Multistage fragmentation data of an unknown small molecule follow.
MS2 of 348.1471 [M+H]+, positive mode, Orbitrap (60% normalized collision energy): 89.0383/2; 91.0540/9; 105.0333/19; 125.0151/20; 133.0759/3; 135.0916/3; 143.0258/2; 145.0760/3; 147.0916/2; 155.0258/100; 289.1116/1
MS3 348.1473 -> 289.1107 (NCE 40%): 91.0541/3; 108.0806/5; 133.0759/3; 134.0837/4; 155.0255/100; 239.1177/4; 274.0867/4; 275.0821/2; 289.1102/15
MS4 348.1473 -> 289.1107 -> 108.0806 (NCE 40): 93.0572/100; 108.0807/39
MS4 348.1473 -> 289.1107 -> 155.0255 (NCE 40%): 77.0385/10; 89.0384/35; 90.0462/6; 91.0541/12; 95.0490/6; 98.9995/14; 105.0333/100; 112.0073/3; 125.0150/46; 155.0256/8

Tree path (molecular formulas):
C18H23ClN3O2+ -(C2H5NO)-> C16H18ClN2O+ -(C9H8ClNO)-> C7H10N+
C18H23ClN3O2+ -(C2H5NO)-> C16H18ClN2O+ -(C8H10N2)-> C8H8ClO+
formula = C18H22ClN3O2
smiles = COc1cccc(Cn2cnc3c2CCNC32CCOCC2)c1Cl
